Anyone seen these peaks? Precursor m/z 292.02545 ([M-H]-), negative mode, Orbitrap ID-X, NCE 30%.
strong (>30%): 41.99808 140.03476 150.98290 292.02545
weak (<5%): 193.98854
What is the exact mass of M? 293.0333. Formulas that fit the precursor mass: C8H17ClFNO3S2 (+1.7 ppm), C11H10F3NO3S (-2.1 ppm), C11H8ClN5O3 (+4.0 ppm); 26 CHNOPSFCl formulas within 5 ppm. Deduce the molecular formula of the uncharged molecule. C11H10F3NO3S. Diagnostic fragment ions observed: 41.99808 = cyanate. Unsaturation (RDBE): 6. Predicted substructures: carboxylic acid; amide; thiophene; trifluoromethyl. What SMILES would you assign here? O=C(NCC1(C(=O)O)CC1)c1cscc1C(F)(F)F.
